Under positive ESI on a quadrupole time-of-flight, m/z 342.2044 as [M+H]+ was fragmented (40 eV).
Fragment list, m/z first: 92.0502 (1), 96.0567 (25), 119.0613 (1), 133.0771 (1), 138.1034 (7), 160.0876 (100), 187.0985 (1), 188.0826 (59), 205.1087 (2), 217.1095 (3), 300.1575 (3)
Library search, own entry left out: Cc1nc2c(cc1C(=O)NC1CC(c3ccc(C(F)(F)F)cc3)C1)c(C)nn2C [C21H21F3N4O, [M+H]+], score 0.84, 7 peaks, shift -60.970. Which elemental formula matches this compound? C17H23N7O. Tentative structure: Cc1cc(C(=O)NCCc2nncn2C(C)C)c2c(C)nn(C)c2n1.
